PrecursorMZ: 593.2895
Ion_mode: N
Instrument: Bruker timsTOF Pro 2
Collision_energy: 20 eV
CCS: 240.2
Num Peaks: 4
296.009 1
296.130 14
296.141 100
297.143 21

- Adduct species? [2M-H]-
- Write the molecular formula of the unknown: C17H19N3O2
- Assigned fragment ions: 296.141 C17H18N3O2-
